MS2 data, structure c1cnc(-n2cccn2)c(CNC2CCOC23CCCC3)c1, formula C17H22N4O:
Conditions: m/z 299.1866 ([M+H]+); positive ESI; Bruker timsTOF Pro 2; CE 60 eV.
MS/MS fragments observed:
77.0392	7 = C6H5+
78.0351	5 = C5H4N+
79.0552	3 = C6H7+
104.0504	30 = C7H6N+
118.0533	18 = C7H6N2+
130.0656	2 = C9H8N+
131.0612	100 = C8H7N2+
156.0560	6 = C9H6N3+
157.0642	12
158.0718	25 = C9H8N3+
CCS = 168.3
